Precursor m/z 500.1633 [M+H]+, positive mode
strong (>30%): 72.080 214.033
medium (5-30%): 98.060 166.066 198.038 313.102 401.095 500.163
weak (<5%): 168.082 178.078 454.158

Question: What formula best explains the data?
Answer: C23H25F4N3O3S
Question: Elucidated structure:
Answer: O=C(C(Cc1cccc(C(F)(F)F)c1)NS(=O)(=O)c1cc(F)c2c(c1)CCNC2)N1CCCC1
Question: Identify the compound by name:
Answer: PFI-2
Question: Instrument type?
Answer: Orbitrap ID-X
Question: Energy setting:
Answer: NCE 30
